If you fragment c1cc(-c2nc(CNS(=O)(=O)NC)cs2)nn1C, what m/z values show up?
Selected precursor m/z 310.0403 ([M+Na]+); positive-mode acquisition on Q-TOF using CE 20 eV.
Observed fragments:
215.036 51
217.053 168
278.998 999
310.040 354
